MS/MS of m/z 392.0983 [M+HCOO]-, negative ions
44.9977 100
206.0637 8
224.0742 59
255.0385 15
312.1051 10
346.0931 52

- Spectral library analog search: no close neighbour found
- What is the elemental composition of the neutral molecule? C18H21NO2S2
- Determine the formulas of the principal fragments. 346.0931 C18H20NO2S2-, 255.0385 C11H13NO2S2-, 224.0742 C11H14NO2S-, 206.0637 C11H12NOS-
- RDBE: 9
- What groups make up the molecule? amide; alcohol; thioether; benzene ring; thiophene
- Candidate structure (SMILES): O=C(CSCc1ccccc1)NCC1(O)CCCc2sccc21
- Instrument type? Orbitrap ID-X
- Energy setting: NCE 20%
